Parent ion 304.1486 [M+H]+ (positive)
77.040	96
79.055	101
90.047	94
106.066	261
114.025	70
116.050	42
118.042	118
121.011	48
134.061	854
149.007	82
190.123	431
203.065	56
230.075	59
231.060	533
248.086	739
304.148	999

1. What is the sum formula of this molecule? C16H21N3OS
2. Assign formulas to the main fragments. 248.086 C12H14N3OS+, 231.060 C12H11N2OS+, 134.061 C8H8NO+
3. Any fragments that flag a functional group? 77.040 = phenyl
4. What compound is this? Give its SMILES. Cn1ccnc1SCc1cccc(C(=O)NC(C)(C)C)c1
5. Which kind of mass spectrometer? Bruker timsTOF Pro 2
6. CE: 20/40/60 eV combined
7. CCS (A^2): 171.2
